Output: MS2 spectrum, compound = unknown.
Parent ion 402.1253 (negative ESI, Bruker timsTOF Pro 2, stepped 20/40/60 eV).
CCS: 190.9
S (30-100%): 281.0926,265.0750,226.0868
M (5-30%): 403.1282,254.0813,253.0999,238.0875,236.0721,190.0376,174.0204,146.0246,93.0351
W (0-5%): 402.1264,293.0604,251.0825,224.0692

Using [M-H]-, the arithmetic 402.1253 + 1.0073 gives 403.1326 Da for M.
Elemental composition C23H18FN3O3 (-1.6 ppm, RDBE 16), picked from 149 formulas within 10 ppm.
Subformula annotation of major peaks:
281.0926 C16H13N2O3-, loss of C7H4FN
251.0825 C15H11N2O2-, loss of C8H6FNO
238.0875 C15H12NO2-, loss of C8H5FN2O
236.0721 C15H10NO2-, loss of C8H7FN2O
226.0868 C14H12NO2-, loss of C9H5FN2O
146.0246 C8H4NO2-, loss of C15H13FN2O
93.0351 C6H5O-, loss of C17H12FN3O2
Possible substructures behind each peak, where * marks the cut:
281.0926 *C(=O)c1cccc(OCc2nc(-c3ccc(*)cc3)no2)c1
251.0825 *c1ccc(-c2noc(COc3cccc(*)c3)n2)cc1
238.0875 *COc1cccc(C(=O)NCc2ccccc2)c1
226.0868 *Oc1cccc(C(=O)NCc2ccccc2)c1
Compound: O=C(NCc1ccccc1)c1cccc(OCc2nc(-c3ccc(F)cc3)no2)c1; Formula: C23H18FN3O3
